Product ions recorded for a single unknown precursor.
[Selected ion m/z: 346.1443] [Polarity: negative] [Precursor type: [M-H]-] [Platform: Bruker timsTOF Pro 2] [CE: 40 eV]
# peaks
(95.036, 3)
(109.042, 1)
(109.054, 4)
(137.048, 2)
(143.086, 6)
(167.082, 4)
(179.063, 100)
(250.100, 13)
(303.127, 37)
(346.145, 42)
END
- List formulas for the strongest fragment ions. 250.100 C14H17ClNO-; 179.063 C11H12Cl-; 167.082 C6H9N5O-; 143.086 C11H11-
- To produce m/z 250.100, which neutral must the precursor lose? C3H4N4
- Empirical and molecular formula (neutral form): C17H22ClN5O
- Which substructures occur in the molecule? amide; benzene ring; aryl chloride
- Can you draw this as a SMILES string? n1nn[nH]c1CCCC(=O)NCC1(c2cccc(Cl)c2)CCCC1
